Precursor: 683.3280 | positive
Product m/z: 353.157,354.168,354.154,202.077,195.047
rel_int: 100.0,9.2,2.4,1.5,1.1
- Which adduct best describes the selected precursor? [2M+Na]+
- Formula: C17H22N4O3
- Instrument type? Bruker timsTOF Pro 2
- Collision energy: 60 eV
- CCS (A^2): 246.0
